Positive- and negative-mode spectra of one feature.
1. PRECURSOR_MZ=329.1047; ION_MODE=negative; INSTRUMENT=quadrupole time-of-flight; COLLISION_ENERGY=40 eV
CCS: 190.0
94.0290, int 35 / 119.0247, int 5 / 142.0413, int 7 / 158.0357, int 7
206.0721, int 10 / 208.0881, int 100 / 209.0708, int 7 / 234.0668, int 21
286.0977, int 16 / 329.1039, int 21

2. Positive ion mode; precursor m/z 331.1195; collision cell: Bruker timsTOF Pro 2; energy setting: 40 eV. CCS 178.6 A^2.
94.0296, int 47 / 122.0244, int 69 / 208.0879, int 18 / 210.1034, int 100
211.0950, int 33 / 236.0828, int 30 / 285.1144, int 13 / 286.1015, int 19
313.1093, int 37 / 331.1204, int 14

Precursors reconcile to 330.1120 from 329.1047 as [M-H]-; 330.1122 from 331.1195 as [M+H]+.
Candidate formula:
C19H14N4O2
Peak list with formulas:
from the [M+H]+ precursor, 313.1093 C19H13N4O+; 236.0828 C14H10N3O+; 210.1034 C13H12N3+; 122.0244 C6H4NO2+; 94.0296 C5H4NO+
Best-matching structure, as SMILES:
c1cccc(-n2c(NC(=O)c3cc[nH]c(=O)c3)nc3ccccc32)c1
